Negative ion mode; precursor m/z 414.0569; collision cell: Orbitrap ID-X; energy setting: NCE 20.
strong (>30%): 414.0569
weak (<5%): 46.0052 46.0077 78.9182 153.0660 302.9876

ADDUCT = [M-H]-
NEUTRAL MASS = 415.0644
FORMULA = C18H18BrN5O2
FRAGMENTS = 78.9182 Br-
DIAGNOSTIC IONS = 78.9182 = bromide
GROUPS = amide; benzene ring; pyrazole; pyrimidine; aryl bromide
SMILES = C(CC)c1cc(=O)nc(-n2nc(C)cc2NC(=O)c2ccccc2Br)[nH]1
